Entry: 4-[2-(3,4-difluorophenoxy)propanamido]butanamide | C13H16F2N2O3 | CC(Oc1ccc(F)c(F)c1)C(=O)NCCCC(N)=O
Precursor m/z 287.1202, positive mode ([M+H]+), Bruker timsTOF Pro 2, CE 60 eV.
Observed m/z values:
| m/z | rel. int. |
|---|---|
| 83.030 | 12 |
| 86.061 | 100 |
| 89.039 | 3 |
| 93.014 | 4 |
| 101.020 | 5 |
| 109.045 | 48 |
| 113.020 | 77 |
| 114.028 | 24 |
| 119.030 | 7 |
| 127.036 | 73 |
| 129.051 | 10 |
| 141.027 | 14 |
